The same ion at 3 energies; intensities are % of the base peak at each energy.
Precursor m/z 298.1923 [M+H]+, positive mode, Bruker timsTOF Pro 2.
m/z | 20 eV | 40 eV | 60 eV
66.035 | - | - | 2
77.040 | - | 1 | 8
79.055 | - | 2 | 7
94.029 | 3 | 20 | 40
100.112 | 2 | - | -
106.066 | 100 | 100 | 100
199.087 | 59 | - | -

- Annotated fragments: 199.087 C12H11N2O+; 106.066 C7H8N+; 94.029 C5H4NO+
- Which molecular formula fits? C18H23N3O
- SMILES: CC1CCCCN1Cc1ccc(NC(=O)c2cc[nH]c2)cc1
